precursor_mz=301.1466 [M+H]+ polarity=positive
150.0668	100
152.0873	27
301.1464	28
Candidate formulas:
C16H17FN4O (+2.3 ppm), C10H19F3N4O3 (-5.3 ppm), C15H21FO5 (+6.7 ppm); 33 CHNOPSFCl formulas within 10 ppm
Which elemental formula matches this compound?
C16H17FN4O
What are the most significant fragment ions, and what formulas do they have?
152.0873 C9H11FN+; 150.0668 C7H8N3O+
Proposed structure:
CCc1ncc(NC(=O)N2CCc3ccc(F)cc3C2)cn1
Which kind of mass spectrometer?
Bruker timsTOF Pro 2
Which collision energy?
20 eV
Collision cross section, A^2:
177.5
